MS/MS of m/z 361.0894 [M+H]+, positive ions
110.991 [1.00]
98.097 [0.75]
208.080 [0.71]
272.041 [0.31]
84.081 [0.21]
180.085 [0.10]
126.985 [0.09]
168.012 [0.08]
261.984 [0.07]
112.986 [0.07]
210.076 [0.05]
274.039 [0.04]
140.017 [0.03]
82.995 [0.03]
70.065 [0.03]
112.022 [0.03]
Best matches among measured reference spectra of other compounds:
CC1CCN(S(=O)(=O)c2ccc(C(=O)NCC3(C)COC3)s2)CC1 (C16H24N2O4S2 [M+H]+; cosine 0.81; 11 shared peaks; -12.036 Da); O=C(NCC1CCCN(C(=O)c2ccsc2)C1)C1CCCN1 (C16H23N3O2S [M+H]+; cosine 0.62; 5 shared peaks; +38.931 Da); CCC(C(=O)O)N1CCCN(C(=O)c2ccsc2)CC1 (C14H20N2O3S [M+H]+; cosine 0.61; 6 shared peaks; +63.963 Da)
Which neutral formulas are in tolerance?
C9H15F3N6O4S (-1.8 ppm), C14H20N2O5S2 (+2.1 ppm), C15H13FN6O2S (+4.6 ppm); 134 CHNOPSFCl formulas within 10 ppm
Proposed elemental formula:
C14H20N2O5S2
Identity:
(2S)-2-({5-[(4-methylpiperidin-1-yl)sulfonyl]thiophen-2-yl}formamido)propanoic acid
Best-matching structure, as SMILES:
CC1CCN(S(=O)(=O)c2ccc(C(=O)NC(C)C(=O)O)s2)CC1
Instrument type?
Bruker timsTOF Pro 2
Energy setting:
40 eV
CCS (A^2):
186.7
